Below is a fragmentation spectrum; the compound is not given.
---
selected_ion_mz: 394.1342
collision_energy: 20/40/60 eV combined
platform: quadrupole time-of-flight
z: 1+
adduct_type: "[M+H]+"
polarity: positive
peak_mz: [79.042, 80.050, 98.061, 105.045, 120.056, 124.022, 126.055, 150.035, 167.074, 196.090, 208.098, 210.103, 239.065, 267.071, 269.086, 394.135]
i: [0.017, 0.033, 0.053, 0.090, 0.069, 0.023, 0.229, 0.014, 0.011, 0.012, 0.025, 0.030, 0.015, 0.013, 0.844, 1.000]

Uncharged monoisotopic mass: 393.1259. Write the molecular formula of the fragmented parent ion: C20H20N5O2S+. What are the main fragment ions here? 269.086 C14H13N4S+; 126.055 C6H8NO2+; 98.061 C5H8NO+; 80.050 C5H6N+. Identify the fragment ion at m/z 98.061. C5H8NO+. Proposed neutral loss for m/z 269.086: C6H7NO2. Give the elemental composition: C20H19N5O2S. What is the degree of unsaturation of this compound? 14. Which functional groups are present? imide; thioether; benzene ring; pyridine. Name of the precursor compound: 1-(2-{[4-(4-methylphenyl)-5-(pyridin-4-yl)-4H-1,2,4-triazol-3-yl]sulfanyl}ethyl)pyrrolidine-2,5-dione. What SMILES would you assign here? C1(=O)CCC(=O)N1CCSc1nnc(-c2ccncc2)n1-c1ccc(C)cc1.
